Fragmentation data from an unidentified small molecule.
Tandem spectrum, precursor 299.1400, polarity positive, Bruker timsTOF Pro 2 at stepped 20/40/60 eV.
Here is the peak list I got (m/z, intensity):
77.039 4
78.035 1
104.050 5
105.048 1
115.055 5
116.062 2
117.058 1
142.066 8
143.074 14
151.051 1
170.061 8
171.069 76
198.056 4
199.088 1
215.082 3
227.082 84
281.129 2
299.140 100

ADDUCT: [M+H]+
FORMULA: C17H18N2O3
SMILES: CC1(CO)CCN1C(=O)c1ccnc(Oc2ccccc2)c1
